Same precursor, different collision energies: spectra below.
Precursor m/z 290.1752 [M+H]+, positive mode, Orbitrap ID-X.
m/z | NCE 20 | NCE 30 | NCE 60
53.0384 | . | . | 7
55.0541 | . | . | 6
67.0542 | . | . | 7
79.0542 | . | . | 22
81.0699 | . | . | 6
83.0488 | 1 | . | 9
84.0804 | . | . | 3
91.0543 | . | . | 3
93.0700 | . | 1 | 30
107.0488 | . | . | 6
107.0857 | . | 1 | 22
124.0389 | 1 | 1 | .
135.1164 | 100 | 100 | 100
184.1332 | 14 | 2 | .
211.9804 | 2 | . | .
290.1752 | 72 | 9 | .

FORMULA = C17H23NO3
SMILES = COCc1ccc(C(=O)NC23CC4CC(CC(C4)C2)C3)o1
